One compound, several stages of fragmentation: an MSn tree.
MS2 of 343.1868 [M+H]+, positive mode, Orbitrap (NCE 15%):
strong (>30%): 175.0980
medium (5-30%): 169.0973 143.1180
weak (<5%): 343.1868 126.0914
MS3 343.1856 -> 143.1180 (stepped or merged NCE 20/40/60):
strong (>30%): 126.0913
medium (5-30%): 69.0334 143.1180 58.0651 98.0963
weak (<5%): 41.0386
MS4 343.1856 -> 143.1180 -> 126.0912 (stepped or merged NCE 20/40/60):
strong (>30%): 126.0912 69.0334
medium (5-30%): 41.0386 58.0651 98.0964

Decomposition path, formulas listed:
C17H23N6O2+ -(C10H8N4O)-> C7H15N2O+ -(H3N)-> C7H12NO+
From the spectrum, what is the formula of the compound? C17H22N6O2. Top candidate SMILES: Cc1nc(-c2cccc(NC(=O)NC(C)CN3CCCC3=O)c2)n[nH]1.
